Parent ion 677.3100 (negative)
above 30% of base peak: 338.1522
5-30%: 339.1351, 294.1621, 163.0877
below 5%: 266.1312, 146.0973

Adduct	[2M-H]-
Formula	C19H21N3O3
Precursor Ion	C38H41N6O6-
Fragments	338.1522 C19H20N3O3-, 294.1621 C18H20N3O-, 163.0877 C9H11N2O-
Smiles	Cn1cc(C2CC2C(=O)N2CCC(CC(=O)O)c3ccccc32)cn1
Instrument	Bruker timsTOF Pro 2
Collision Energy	20/40/60 eV combined
Ccs	250.7
